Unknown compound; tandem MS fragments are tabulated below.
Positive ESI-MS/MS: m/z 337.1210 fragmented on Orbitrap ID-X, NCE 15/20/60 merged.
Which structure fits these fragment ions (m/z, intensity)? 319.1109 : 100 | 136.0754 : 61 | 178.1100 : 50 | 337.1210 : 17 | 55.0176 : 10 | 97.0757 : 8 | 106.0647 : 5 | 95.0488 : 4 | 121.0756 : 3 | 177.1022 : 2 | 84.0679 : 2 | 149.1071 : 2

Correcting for [M+H]+, the parent compound comes out at 337.1210 - 1.0073 = 336.1137 Da.
Formula: C16H20N2O4S, -1.9 ppm, RDBE 8 (one of 42 candidates at 5 ppm).
Subformula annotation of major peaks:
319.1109 C16H19N2O3S+, loss of water (H2O)
178.1100 C10H14N2O+, loss of C6H7O3S
136.0754 C8H10NO+, loss of C8H11NO3S
106.0647 C7H8N+, loss of C9H13NO4S
97.0757 C5H9N2+, loss of C11H12O4S
95.0488 C6H7O+, loss of C10H14N2O3S
55.0176 C3H3O+, loss of C13H18N2O3S
Annotation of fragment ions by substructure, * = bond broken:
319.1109 *C(CN1CCN(S(=O)(=O)c2ccccc2)CC1)c1ccco1
178.1100 *C(CN1CCN(*)CC1)c1ccco1
97.0757 *CN1CCN(*)CC1
95.0488 *CC(*)c1ccco1
Candidate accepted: O=S(=O)(c1ccccc1)N1CCN(CC(O)c2ccco2)CC1, C16H20N2O4S.
